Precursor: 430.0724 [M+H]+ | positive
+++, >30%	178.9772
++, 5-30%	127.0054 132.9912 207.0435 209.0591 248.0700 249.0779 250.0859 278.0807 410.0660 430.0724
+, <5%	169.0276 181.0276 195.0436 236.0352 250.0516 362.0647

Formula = C17H15ClF3N5OS
Rdbe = 11
Groups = amide; pyridine; thiophene; trifluoromethyl; aryl chloride
Name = 1-{6-CHLORO-[1,2,4]TRIAZOLO[4,3-A]PYRIDIN-3-YL}-4-[5-(TRIFLUOROMETHYL)THIOPHENE-2-CARBONYL]-1,4-DIAZEPANE
Smiles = O=C(c1ccc(C(F)(F)F)s1)N1CCCN(c2nnc3ccc(Cl)cn23)CC1
Instrument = Orbitrap ID-X
Collision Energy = NCE 45
